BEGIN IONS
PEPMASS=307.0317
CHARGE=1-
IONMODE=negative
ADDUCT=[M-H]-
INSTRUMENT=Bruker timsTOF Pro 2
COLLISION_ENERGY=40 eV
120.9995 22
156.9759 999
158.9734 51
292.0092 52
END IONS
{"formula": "C14H13ClN2O2S", "fragments": "292.0092 C13H9ClN2O2S-", "smiles": "S(C)c1ccc(NC(=O)c2ccc(C)[nH]c2=O)cc1Cl"}
